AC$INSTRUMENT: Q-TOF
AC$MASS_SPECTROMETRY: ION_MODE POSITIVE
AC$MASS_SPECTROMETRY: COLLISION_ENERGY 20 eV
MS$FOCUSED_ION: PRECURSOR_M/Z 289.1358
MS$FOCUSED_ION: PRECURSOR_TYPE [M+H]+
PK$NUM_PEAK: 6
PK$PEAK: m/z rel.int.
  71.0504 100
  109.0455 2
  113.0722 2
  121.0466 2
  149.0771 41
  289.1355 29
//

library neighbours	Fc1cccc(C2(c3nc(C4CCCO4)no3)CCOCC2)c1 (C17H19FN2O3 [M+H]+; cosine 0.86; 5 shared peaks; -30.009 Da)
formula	C16H17FN2O2
fragments	149.0771 C10H10F+, 71.0504 C4H7O+
diagnostic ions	109.0455 = fluorobenzyl
smiles	Fc1cccc(C2(c3nc(C4CCCO4)no3)CCC2)c1
